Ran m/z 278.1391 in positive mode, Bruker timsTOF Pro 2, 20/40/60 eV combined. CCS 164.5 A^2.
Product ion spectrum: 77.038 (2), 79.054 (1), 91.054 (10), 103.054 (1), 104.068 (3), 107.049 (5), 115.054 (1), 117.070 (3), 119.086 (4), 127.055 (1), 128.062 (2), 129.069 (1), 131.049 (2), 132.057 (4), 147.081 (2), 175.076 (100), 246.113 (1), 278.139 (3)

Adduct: [M+H]+
Formula: C15H19NO4
Smiles: COC(=O)CCNC(=O)c1cc2c(cc1O)CCCC2
